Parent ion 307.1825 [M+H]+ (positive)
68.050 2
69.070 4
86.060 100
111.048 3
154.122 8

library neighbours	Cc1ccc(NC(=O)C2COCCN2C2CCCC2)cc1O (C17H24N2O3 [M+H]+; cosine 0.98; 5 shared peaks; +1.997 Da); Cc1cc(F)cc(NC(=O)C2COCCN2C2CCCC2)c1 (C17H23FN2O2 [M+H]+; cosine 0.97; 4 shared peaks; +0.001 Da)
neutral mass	306.1744
candidate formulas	C19H27ClO (+0.6 ppm), C18H27O2P (+1.2 ppm), C17H23FN2O2 (+2.8 ppm), C10H20F2N8O (+7.9 ppm), C14H24F6 (-9.8 ppm); 19 CHNOPSFCl formulas within 10 ppm
formula	C17H23FN2O2
fragments	154.122 C9H16NO+; 111.048 C6H6FN+; 86.060 C4H8NO+; 69.070 C5H9+
smiles	Cc1ccc(NC(=O)C2COCCN2C2CCCC2)cc1F
instrument	Bruker timsTOF Pro 2
collision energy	60 eV
ccs	176.2
